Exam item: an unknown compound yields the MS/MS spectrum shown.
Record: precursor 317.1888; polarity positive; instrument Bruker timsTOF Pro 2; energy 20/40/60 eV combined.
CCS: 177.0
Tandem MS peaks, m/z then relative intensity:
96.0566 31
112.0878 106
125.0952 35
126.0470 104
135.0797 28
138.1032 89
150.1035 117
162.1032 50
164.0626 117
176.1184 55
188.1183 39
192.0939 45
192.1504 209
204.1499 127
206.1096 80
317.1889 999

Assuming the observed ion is [M+H]+, M is 317.1888 - 1.0073 = 316.1815 Da.
23 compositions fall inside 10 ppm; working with C16H21FN6 (+1.1 ppm; RDBE 9).
Subformula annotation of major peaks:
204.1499 C12H18N3+, loss of C4H4FN3
192.1504 C11H18N3+, loss of C5H4FN3
164.0626 C8H7FN3+, loss of C8H15N3
150.1035 C8H12N3+, loss of C8H10FN3
138.1032 C7H12N3+, loss of C9H10FN3
126.0470 C5H5FN3+, loss of C11H17N3
112.0878 C5H10N3+, loss of C11H12FN3
Matched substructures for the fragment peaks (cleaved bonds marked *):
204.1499 *CC(c1nc(C(C)C)n[nH]1)C(C*)C1CC1
164.0626 *C1CN(c2cc(F)ncn2)CC1*
138.1032 *CC(*)c1nc(C(C)C)n[nH]1
112.0878 *c1nc(C(C)C)n[nH]1
Result: rac-4-[(3R,4R)-3-cyclopropyl-4-[3-(propan-2-yl)-1H-1,2,4-triazol-5-yl]pyrrolidin-1-yl]-6-fluoropyrimidine | C16H21FN6 | CC(C)c1n[nH]c(C2CN(c3cc(F)ncn3)CC2C2CC2)n1
